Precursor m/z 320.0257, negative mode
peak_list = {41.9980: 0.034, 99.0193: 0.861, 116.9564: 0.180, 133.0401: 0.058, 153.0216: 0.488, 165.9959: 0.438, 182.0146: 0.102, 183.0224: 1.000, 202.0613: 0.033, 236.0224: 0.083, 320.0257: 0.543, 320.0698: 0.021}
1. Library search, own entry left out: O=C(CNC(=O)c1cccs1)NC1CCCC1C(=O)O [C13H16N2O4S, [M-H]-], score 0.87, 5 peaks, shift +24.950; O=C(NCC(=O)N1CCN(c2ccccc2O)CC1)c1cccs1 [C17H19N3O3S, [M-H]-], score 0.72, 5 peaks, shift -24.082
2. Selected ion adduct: [M-H]-
3. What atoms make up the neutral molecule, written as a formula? C14H12ClN3O2S
4. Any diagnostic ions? 41.9980 = cyanate
5. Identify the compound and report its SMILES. O=C(CNC(=O)c1cccs1)NN=Cc1cccc(Cl)c1
6. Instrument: Orbitrap ID-X
7. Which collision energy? 20% (normalized)
